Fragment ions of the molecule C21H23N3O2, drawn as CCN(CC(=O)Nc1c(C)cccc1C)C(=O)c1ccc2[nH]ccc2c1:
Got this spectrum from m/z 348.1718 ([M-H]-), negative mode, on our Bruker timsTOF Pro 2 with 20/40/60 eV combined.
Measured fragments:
348.1707, 100.0 = C21H22N3O2-; 205.1348, 57.6 = C12H17N2O-; 187.1240, 11.4 = C12H15N2-; 130.0664, 3.0 = C9H8N-; 120.0812, 30.1 = C8H10N-; 102.0553, 7.4
CCS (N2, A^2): 218.6
